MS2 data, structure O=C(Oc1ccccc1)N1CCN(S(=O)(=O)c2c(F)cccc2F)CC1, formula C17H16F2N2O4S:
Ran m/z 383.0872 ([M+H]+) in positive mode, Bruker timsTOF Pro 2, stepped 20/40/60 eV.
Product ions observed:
# Peak m/z,rel. int.,Ion
289.0459,1.000,C11H11F2N2O3S+
176.9821,0.356,C6H3F2O2S+
141.0264,0.048,
127.0528,0.120,
112.0623,0.094,C5H8N2O+
